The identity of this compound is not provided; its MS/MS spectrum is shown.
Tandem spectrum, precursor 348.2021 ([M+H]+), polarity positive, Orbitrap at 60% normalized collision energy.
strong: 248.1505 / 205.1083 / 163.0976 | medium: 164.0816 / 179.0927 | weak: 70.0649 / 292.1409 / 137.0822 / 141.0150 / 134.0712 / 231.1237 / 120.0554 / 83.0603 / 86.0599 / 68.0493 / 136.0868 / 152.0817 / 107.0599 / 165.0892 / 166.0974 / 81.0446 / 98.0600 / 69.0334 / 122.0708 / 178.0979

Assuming [M+H]+, subtracting the adduct gives 348.2021 - 1.0073 = 347.1948 Da for the neutral.
The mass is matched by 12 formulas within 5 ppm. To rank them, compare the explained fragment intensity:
C17H25N5O3 -2.6 ppm, 99%
C11H26N9O2P +0.3 ppm, 78%
C17H33NO2S2 -1.3 ppm, 68%
Fragment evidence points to C17H25N5O3; deviation -2.6 ppm, 8 rings plus double bonds.
Product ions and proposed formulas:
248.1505 C12H18N5O+, loss of C5H8O2 (Boc group as isobutene + CO2)
205.1083 C10H13N4O+, loss of C7H13NO2
179.0927 C8H11N4O+, loss of C9H15NO2
164.0816 C8H10N3O+, loss of C9H16N2O2
163.0976 C8H11N4+, loss of C9H15NO3
The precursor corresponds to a C17H25N5O3 species with structure CC(C)(C)OC(=O)N1CCN(c2cncc(N3CCCC3=O)n2)CC1.
